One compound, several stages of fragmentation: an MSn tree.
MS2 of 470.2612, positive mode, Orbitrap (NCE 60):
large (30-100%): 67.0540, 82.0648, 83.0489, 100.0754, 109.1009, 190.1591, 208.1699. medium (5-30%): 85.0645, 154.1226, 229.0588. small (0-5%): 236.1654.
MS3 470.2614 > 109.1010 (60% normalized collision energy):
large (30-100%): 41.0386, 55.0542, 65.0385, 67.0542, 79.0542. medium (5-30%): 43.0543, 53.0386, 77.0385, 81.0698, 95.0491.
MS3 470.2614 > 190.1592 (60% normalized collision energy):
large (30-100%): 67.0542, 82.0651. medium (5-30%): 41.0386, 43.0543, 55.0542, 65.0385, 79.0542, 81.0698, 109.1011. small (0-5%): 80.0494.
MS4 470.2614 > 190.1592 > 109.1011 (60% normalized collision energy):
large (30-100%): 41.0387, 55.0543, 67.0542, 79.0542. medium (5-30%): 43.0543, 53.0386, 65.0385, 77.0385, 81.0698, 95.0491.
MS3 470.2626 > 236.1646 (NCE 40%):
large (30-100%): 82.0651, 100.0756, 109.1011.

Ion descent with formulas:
C24H35F3N3O3+ -(C16H22F3N3O3)-> C8H13+
C24H35F3N3O3+ -(C11H15F3N2O3)-> C13H20N+ -(C5H7N)-> C8H13+
C24H35F3N3O3+ -(C10H13F3N2O)-> C14H22NO2+
adduct: [M+H]+
formula: C24H34F3N3O3
smiles: O1CCC(NC2CCC(C(=O)N3CCc4ncc(C(F)(F)F)cc4C3)(C(C)C)C2)C(OC)C1
